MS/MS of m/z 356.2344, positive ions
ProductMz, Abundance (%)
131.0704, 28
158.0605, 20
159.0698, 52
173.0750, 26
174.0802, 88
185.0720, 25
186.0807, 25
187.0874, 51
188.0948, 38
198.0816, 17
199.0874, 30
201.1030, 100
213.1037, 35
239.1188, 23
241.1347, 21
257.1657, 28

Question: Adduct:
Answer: [M+H]+
Question: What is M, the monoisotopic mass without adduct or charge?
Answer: 355.2260
Question: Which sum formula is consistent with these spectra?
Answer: C21H29N3O2
Question: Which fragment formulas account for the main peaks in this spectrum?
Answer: 257.1657 C16H21N2O+, 213.1037 C13H13N2O+, 201.1030 C12H13N2O+, 199.0874 C12H11N2O+, 188.0948 C11H12N2O+, 187.0874 C11H11N2O+, 174.0802 C10H10N2O+, 159.0698 C10H9NO+
Question: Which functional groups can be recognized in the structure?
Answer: amide, methoxy, benzene ring, pyridine, piperidine
Question: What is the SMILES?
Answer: O=C(CCC)NCC1CCCN(c2c(C)cnc3c(OC)cccc23)C1
Question: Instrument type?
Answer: Bruker timsTOF Pro 2
Question: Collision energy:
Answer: 60 eV
Question: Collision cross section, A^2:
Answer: 179.3
